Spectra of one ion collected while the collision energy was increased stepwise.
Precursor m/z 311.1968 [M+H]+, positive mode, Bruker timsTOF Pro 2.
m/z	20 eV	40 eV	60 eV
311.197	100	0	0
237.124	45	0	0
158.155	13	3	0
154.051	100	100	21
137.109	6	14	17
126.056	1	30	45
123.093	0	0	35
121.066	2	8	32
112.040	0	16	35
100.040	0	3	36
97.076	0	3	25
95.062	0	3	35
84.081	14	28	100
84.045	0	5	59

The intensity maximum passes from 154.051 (C7H8NO3+) at low energy to 84.081 (C5H10N+) at high energy.
- Note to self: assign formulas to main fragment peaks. 237.124 C12H17N2O3+, 158.155 C9H20NO+, 154.051 C7H8NO3+, 137.109 C8H13N2+, 126.056 C6H8NO2+, 123.093 C7H11N2+, 121.066 C8H9O+, 112.040 C5H6NO2+
- Neutral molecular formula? C16H26N2O4
- 2D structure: CC(C)COC1CCN(C(=O)CCN2C(=O)CCC2=O)CC1
- What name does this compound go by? 1-{3-[4-(2-methylpropoxy)piperidin-1-yl]-3-oxopropyl}pyrrolidine-2,5-dione
